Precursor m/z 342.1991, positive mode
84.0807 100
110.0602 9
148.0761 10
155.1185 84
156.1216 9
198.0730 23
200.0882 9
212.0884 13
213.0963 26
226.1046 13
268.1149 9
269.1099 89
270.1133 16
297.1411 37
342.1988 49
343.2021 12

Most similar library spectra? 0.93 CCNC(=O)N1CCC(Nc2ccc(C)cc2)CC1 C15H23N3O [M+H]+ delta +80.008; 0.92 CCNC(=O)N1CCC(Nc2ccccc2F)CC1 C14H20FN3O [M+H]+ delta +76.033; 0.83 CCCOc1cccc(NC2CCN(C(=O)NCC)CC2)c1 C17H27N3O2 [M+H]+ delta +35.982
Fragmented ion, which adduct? [M+H]+
Monoisotopic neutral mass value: 341.1915
Which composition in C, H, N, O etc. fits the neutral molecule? C17H25F2N3O2
Which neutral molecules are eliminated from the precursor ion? C2H7N (dimethylamine or ethylamine) to 297.1411
What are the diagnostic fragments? 84.0807 = tetrahydropyridinium (piperidine type)
Identify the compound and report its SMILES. C1CC(Nc2ccc(C)c(OCC(F)F)c2)CCN1C(=O)NCC
Which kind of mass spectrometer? Bruker timsTOF Pro 2
Which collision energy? 20/40/60 eV combined
CCS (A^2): 180.3
